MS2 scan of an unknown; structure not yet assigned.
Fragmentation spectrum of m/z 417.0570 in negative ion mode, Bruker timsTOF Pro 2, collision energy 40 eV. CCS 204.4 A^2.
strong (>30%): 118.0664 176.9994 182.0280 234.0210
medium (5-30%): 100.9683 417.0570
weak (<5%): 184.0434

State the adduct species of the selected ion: [M-H]-
Monoisotopic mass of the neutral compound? 418.0633
Assign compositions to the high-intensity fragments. 234.0210 C9H7F3NOS-; 182.0280 C8H8NO2S-; 118.0664 C8H8N-; 100.9683 CF3S-
Write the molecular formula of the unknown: C17H17F3N2O3S2
Ring/double-bond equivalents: 9
Key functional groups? amide, sulfonamide, thioether, benzene ring, trifluoromethyl
Enter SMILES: CC(c1ccc(S(N)(=O)=O)cc1)N(C)C(=O)c1ccc(SC(F)(F)F)cc1
